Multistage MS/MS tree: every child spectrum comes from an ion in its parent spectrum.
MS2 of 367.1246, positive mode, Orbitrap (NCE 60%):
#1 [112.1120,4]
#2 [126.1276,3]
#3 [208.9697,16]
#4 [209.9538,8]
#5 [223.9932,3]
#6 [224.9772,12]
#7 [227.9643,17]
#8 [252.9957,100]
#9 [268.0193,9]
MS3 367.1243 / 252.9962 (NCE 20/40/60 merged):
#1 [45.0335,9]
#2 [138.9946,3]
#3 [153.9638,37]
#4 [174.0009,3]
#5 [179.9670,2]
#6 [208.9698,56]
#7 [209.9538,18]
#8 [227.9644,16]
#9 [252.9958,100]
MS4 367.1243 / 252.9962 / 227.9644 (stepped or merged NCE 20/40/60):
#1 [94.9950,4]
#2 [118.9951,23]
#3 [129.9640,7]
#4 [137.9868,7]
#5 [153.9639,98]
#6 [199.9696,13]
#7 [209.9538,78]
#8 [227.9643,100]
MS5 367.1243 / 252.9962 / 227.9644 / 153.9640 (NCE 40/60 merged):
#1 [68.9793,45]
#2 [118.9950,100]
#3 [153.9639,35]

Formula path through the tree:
C18H24ClN2O2S+, minus C7H16N gives C11H8ClNO2S+
1. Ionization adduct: [M+H]+
2. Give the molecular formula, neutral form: C18H23ClN2O2S
3. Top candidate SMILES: COc1c(C(=O)NCCN2CCCCC2C)sc2cc(Cl)ccc12
